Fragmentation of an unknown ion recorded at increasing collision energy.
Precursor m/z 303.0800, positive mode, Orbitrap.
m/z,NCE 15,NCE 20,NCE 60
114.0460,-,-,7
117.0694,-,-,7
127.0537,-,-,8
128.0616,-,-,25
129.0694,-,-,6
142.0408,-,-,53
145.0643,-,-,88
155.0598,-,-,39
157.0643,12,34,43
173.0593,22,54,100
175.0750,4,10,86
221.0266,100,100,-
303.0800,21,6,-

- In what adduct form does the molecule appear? [M+H]+
- Which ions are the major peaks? 221.0266 C11H9O3S+, 145.0643 C10H9O+, 128.0616 C10H8+
- Which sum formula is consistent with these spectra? C15H14N2O3S
- Can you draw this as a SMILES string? COc1ccc(S(=O)(=O)n2cnc(C)c2)c2ccccc12
